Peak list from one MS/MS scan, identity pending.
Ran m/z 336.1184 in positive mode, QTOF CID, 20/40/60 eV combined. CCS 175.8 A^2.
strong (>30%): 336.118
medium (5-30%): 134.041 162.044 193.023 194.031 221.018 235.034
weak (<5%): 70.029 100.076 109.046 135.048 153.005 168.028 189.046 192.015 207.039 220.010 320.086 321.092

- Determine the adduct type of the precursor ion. [M+H]+
- What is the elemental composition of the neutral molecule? C16H18FN3O2S
- What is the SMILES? CSc1ncc(C(=O)N2CCOC(C)C2)n1-c1ccc(F)cc1
